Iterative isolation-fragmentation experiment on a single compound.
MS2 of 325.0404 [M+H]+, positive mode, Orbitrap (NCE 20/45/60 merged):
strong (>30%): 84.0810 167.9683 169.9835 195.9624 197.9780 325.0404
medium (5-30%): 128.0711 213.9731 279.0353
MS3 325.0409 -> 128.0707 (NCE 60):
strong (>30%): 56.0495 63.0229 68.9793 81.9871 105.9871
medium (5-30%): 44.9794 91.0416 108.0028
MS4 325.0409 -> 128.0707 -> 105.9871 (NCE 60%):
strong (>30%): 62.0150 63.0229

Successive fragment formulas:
C14H14ClN2O3S+ -(C8H4ClNOS)-> C6H10NO2+
{"formula": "C14H13ClN2O3S", "smiles": "C1CCCN(C(=O)c2sc3ncccc3c2Cl)C1C(=O)O"}
